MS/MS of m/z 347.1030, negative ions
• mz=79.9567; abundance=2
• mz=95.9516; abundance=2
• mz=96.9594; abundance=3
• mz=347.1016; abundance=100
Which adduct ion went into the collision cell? [M-H]-
Write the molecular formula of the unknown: C12H20N4O6S
rdbe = 5
Which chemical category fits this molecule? Organic acids and derivatives / Carboxylic acids and derivatives
SMILES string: O=C(NC1CCNCC1)C1CCC2CN1C(=O)N2OS(=O)(=O)O
Substance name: Relebactam
Instrument: Orbitrap ID-X
CE: NCE 20
